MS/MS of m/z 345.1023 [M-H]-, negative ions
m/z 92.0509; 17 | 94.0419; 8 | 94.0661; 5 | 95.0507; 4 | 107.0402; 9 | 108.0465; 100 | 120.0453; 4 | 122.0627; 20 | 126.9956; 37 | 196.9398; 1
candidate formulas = C11H18F4N4O2S (+2.6 ppm), C18H19ClN2O3 (+3.3 ppm), C13H19ClF4N2O2 (+7.1 ppm), C17H16F2N4S (+9.3 ppm); 92 CHNOPSFCl formulas within 10 ppm
formula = C18H19ClN2O3
smiles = Cc1cccn(CC(=O)NC2CCCOc3c(Cl)cccc32)c1=O
instrument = Bruker timsTOF Pro 2
collision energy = 60 eV
ccs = 184.3
